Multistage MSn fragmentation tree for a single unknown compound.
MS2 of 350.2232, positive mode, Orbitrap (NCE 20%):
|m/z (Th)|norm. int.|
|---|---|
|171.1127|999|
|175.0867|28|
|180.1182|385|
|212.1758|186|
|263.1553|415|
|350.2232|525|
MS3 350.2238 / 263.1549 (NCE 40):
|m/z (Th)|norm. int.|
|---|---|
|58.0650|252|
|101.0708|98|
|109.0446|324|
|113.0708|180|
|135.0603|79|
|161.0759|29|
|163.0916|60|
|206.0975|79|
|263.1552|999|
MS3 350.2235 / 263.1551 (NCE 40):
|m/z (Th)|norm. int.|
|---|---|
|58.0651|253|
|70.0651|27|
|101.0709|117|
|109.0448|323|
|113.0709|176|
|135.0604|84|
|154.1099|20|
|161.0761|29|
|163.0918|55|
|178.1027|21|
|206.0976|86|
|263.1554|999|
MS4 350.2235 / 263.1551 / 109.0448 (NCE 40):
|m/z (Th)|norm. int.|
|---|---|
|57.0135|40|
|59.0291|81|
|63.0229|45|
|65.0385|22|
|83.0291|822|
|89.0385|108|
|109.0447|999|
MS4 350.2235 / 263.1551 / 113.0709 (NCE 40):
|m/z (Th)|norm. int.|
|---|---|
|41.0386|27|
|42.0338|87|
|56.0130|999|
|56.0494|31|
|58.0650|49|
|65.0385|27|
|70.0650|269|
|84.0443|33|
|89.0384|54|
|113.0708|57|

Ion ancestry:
C19H29FN3O2+, minus C4H9NO gives C15H20FN2O+, minus C8H14N2O gives C7H6F+
C19H29FN3O2+, minus C4H9NO gives C15H20FN2O+, minus C10H11F gives C5H9N2O+
{"adduct": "[M+H]+", "formula": "C19H28FN3O2", "smiles": "CC(CN1CCOCC1)NC(=O)N1CCCC1Cc1ccc(F)cc1"}
